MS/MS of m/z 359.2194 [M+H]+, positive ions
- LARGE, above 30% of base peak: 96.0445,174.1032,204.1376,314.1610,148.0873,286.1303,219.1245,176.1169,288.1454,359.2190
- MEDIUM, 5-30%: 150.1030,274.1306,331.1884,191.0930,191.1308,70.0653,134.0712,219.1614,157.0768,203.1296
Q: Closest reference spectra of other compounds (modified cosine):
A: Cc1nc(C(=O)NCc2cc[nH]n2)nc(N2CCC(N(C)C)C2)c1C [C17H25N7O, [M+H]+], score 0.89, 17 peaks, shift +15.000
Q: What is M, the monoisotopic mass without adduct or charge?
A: 358.2117
Q: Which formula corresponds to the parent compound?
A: C18H26N6O2
Q: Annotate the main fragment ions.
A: 314.1610 C16H20N5O2+, 288.1454 C14H18N5O2+, 286.1303 C14H16N5O2+, 219.1245 C11H15N4O+, 176.1169 C10H14N3+, 174.1032 C10H12N3+, 148.0873 C8H10N3+, 96.0445 C5H6NO+
Q: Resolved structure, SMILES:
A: Cc1cc(CNC(=O)c2nc(C)c(C)c(N3CCC(N(C)C)C3)n2)on1
Q: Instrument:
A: Bruker timsTOF Pro 2
Q: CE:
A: 40 eV
Q: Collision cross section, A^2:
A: 189.7
